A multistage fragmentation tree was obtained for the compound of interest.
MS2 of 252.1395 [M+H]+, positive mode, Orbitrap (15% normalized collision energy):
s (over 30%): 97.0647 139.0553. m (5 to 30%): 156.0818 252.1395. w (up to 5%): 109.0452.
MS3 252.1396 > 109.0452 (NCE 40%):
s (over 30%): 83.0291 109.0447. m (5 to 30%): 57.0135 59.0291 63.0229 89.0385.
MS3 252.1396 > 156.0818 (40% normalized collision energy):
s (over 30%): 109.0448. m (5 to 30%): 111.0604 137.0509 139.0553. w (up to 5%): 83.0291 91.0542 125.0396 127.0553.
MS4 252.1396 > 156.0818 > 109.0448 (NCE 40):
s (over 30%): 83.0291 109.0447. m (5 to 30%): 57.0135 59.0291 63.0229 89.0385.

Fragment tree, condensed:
C14H19FNO2+ -(C7H13NO2)-> C7H6F+
C14H19FNO2+ -(C6H8O)-> C8H11FNO+ -(CH5NO)-> C7H6F+
formula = C14H18FNO2
smiles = COc1ccc(F)cc1CNC(=O)C1CC1(C)C
